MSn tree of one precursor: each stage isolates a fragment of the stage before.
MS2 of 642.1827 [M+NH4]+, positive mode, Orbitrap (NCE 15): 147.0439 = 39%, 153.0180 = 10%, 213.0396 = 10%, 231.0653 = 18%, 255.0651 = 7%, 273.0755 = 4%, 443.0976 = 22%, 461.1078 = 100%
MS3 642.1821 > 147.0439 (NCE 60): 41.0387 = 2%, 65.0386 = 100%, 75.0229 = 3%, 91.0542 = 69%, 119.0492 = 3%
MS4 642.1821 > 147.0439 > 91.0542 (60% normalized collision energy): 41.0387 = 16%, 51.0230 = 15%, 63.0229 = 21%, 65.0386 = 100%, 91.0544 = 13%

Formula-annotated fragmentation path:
C31H32NO14+ -(C22H25NO12)-> C9H7O2+ -(C2O2)-> C7H7+
Neutral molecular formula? C31H28O14. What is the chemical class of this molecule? Phenylpropanoids and polyketides / Tannins. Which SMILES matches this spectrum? O=C(C=Cc1ccc(O)cc1)OCC1OC(OC(=O)c2cc(O)c(O)c(O)c2)C(OC(=O)C=Cc2ccc(O)cc2)C(O)C1O.
